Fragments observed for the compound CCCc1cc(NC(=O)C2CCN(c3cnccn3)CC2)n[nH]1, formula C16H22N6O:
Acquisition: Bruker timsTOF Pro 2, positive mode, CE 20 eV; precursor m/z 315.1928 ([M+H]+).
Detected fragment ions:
108.056 ... 5 = C5H6N3+
126.103 ... 5 = C6H12N3+
162.103 ... 17 = C9H12N3+
190.098 ... 100 = C10H12N3O+
315.193 ... 13 = C16H23N6O+
CCS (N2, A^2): 179.9
